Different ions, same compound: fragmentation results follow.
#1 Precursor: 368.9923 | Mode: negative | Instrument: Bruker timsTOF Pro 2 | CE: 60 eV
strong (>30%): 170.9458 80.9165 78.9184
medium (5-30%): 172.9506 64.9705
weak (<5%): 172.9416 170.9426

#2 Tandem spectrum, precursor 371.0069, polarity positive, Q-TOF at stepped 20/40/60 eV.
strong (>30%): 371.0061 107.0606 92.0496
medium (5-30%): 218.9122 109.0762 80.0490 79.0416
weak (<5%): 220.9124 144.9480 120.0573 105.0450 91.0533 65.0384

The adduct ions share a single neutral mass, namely 369.9996 from 368.9923 as [M-H]-, 369.9996 from 371.0069 as [M+H]+.
Q: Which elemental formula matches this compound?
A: C14H15BrN2O3S
Q: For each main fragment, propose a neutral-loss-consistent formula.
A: from the [M+H]+ precursor, 109.0762 C6H9N2+, 107.0606 C6H7N2+, 92.0496 C6H6N+, 80.0490 C5H6N+, 79.0416 C5H5N+
Q: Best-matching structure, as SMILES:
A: C(C)Oc1ccc(Br)cc1S(=O)(=O)NCc1cccnc1
